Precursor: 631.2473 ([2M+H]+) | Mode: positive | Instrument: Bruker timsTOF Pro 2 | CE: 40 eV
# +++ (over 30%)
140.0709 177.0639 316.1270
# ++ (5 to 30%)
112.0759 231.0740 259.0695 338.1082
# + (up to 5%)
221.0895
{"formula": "C14H16F3N3O2", "fragments": "316.1270 C14H17F3N3O2+, 231.0740 C10H10F3N2O+, 177.0639 C7H8F3N2+, 140.0709 C7H10NO2+, 112.0759 C6H10NO+", "groups": "amide; lactam; pyridine; trifluoromethyl", "smiles": "C1C(=O)N(CC)CC1C(=O)N(CC(F)(F)F)c1ccccn1"}
